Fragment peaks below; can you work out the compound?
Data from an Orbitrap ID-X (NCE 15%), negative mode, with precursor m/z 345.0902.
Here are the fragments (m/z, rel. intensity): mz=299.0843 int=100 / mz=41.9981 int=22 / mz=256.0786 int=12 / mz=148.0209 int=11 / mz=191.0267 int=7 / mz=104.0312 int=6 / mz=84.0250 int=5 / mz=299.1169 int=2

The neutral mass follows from [M+HCOO]- as 345.0902 - 44.9982 = 300.0920 Da.
Searched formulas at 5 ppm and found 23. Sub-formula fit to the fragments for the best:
C13H14F2N2O4 -0.6 ppm, 99%
C9H13FN8OS +1.0 ppm, 95%
C8H15ClF2N6O2 +2.3 ppm, 99%
C16H13FN2O3 +3.3 ppm, 95%
Parsimony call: C13H14F2N2O4 (-0.6 ppm, RDBE 7) beats C8H15ClF2N6O2, which covers the fragments equally but needs more heteroatom kinds.
Assigned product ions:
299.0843 C13H13F2N2O4-, loss of formic acid from the adduct (CH2O2)
256.0786 C12H12F2NO3-, loss of C2H3NO3
104.0312 C4H4F2N-, loss of C10H11NO6
84.0250 C4H3FN-, loss of C10H12FNO6
41.9981 CNO-, loss of C13H15F2NO5; cyanate
Substructures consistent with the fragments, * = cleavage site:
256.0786 *C(F)(F)C1(O)CN(C(=O)OCc2ccccc2)C1
The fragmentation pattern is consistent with FC(F)(C(N)=O)C1(O)CN(C(=O)OCc2ccccc2)C1, formula C13H14F2N2O4.
